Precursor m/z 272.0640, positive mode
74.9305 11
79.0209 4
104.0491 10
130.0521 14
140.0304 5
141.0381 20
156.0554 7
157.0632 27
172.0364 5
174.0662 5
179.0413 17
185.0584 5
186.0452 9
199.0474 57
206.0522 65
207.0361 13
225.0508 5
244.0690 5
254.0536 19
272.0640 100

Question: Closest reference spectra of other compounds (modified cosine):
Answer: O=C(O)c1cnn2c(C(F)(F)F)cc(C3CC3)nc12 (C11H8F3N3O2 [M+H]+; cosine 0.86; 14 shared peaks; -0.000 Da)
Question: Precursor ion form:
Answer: [M+H]+
Question: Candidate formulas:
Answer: C11H8F3N3O2 (-0.5 ppm), C16H11ClFN (+1.2 ppm), C7H14ClN3O6 (-1.4 ppm), C6H14FN5O2S2 (-2.1 ppm), C6H9ClF3N7 (+2.6 ppm); 18 CHNOPSFCl formulas within 5 ppm
Question: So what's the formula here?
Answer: C11H8F3N3O2
Question: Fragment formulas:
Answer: 254.0536 C11H7F3N3O+; 244.0690 C10H9F3N3O+; 225.0508 C10H6F3N3+; 206.0522 C10H6F2N3+; 186.0452 C10H5FN3+; 174.0662 C9H8N3O+; 157.0632 C9H7N3+; 156.0554 C9H6N3+
Question: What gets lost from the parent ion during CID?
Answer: H2O (water) to 254.0536, CO (carbon monoxide) to 244.0690
Question: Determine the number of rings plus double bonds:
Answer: 8
Question: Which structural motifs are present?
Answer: carboxylic acid, pyrazole, pyrimidine, trifluoromethyl
Question: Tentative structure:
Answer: O=C(O)c1cc2nc(C3CC3)cc(C(F)(F)F)n2n1
Question: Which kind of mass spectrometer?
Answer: Orbitrap ID-X
Question: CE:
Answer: NCE 45%
